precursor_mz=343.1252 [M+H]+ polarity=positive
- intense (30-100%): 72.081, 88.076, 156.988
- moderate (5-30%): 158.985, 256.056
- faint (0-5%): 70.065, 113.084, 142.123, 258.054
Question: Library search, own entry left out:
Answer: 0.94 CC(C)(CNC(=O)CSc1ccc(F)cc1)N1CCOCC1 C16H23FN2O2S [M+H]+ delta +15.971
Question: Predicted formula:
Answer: C16H23ClN2O2S
Question: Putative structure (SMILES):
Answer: CC(C)(CNC(=O)CSc1ccc(Cl)cc1)N1CCOCC1
Question: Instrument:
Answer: Bruker timsTOF Pro 2
Question: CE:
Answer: 40 eV
Question: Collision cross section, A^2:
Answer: 175.2
